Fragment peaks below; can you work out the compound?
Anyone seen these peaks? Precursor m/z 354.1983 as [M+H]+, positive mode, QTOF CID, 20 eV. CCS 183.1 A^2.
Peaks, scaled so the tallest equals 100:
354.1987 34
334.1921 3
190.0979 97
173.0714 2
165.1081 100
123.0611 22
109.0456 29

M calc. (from [M+H]+): 354.1983 - 1.0073 = 353.1910 Da
Formula: C21H24FN3O, +1.9 ppm, RDBE 11 (one of 34 candidates at 10 ppm).
Consistent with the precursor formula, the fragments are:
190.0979 C10H12N3O+, loss of C11H13F
165.1081 C11H14F+, loss of C10H11N3O
123.0611 C8H8F+, loss of C13H17N3O
109.0456 C7H6F+, loss of C14H19N3O; fluorobenzyl
Final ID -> Cc1cccn2c(=O)cc(CNC(c3ccc(F)cc3)C(C)(C)C)nc12 | C21H24FN3O
